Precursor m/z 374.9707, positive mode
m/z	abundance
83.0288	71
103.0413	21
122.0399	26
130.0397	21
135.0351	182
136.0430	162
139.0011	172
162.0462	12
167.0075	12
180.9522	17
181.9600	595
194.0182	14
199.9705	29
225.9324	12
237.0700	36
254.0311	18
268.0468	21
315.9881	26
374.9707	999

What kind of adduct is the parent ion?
[M+H]+
Deduce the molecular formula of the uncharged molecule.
C15H8BrFN4S
Groups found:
benzene ring; aryl fluoride; aryl bromide
Structure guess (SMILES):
Fc1ccccc1-c1nn2c(-c3ccccc3Br)nnc2s1
MS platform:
Orbitrap ID-X
Collision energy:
NCE 20/45/60 merged
